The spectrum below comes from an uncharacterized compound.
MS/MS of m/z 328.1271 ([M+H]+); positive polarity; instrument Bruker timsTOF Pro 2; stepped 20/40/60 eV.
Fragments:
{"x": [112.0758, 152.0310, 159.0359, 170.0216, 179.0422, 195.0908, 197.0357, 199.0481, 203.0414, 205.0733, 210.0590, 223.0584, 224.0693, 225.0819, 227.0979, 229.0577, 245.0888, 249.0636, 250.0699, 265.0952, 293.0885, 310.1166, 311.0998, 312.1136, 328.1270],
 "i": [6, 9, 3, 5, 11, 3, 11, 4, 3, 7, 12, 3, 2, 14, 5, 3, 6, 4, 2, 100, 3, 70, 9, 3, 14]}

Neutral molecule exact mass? 327.1195. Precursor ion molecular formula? C15H17F3N3O2+. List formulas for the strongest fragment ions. 311.0998 C15H14F3N2O2+; 310.1166 C15H15F3N3O+; 265.0952 C14H12F3N2+; 197.0357 C11H5N2O2+; 152.0310 C8H4F2N+. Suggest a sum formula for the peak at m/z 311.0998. C15H14F3N2O2+. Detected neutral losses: H3N (ammonia) to 311.0998, H2O (water) to 310.1166. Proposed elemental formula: C15H16F3N3O2. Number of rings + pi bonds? 8. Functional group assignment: amide, alcohol, aniline nitrogen, nitrile, benzene ring, piperidine, trifluoromethyl. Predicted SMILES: N#Cc1ccc(N2CCCC(O)(CC(N)=O)C2)c(C(F)(F)F)c1.
